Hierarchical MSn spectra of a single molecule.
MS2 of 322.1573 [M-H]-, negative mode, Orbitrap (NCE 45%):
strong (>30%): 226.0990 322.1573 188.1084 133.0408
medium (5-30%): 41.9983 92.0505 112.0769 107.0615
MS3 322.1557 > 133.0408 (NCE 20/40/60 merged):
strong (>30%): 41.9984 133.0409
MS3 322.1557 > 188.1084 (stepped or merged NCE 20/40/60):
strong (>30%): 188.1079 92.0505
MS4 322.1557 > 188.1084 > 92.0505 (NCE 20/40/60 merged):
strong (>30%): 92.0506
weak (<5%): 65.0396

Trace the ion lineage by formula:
C19H20N3O2- -(C12H15NO)-> C7H5N2O-
C19H20N3O2- -(C7H6N2O)-> C12H14NO- -(C6H8O)-> C6H6N-
1. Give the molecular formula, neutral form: C19H21N3O2
2. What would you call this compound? 3-[(cyclopentylcarbonyl)amino]-N-(4-methyl-2-pyridinyl)benzamide
3. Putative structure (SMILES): Cc1ccnc(NC(=O)c2cccc(NC(=O)C3CCCC3)c2)c1
